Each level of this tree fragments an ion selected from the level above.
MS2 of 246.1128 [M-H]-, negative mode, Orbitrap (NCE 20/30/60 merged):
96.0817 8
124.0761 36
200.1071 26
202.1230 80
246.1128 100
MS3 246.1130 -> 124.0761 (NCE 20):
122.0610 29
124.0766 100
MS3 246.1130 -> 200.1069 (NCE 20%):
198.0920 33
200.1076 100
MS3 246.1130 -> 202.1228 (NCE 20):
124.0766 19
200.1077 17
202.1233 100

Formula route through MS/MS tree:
C14H16NO3- -(C7H6O2)-> C7H10NO-
C14H16NO3- -(CH2O2)-> C13H14NO-
C14H16NO3- -(CO2)-> C13H16NO-
Q: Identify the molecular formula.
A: C14H17NO3
Q: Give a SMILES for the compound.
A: C(=O)(c1ccccc1)N1CCCCC1(C)C(=O)O
